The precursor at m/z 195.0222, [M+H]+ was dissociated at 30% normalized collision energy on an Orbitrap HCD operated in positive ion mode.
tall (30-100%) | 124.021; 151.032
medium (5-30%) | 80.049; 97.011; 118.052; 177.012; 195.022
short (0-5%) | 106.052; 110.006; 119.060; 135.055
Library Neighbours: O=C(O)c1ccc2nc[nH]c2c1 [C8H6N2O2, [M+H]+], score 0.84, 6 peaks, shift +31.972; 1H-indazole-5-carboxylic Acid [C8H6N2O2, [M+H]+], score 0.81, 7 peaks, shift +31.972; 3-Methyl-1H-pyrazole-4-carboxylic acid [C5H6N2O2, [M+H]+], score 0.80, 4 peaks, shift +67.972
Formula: C8H6N2O2S
Smiles: O=C(O)c1ccc(-c2ccn[nH]2)s1
